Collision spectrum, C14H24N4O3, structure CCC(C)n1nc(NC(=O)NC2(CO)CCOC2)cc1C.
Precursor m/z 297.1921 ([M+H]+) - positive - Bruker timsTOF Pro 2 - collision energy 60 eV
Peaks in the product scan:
69.0080:2 71.0491:3[C4H7O+] 81.0445:11[C4H5N2+] 83.0240:2[C3H3N2O+] 83.0489:6[C5H7O+] 96.0560:23[C4H6N3+] 98.0717:41[C4H8N3+] 123.0667:4[C5H7N4+] 124.0511:100[C5H6N3O+]
